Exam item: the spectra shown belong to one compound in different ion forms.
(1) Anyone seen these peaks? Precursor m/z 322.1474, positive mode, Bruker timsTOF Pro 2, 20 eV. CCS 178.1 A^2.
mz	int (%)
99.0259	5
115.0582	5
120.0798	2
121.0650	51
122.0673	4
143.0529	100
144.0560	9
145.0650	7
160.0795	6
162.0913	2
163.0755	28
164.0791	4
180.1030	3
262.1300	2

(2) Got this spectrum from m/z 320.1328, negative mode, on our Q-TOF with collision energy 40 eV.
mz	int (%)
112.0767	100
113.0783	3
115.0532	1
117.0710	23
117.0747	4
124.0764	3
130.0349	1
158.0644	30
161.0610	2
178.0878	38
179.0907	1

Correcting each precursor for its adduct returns 321.1401 from 322.1474 as [M+H]+; 321.1401 from 320.1328 as [M-H]-.
- What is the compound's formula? C17H23NO3S
- MS2 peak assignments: from the [M-H]- precursor, 178.0878 C10H12NO2-, 158.0644 C7H12NOS-, 117.0747 C6H13S-, 117.0710 C9H9-, 112.0767 C6H10NO-
- Annotated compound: 3-(2-methylphenyl)-3-[2-(thian-4-yl)acetamido]propanoic acid
- Canonical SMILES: c1cccc(C(CC(=O)O)NC(=O)CC2CCSCC2)c1C
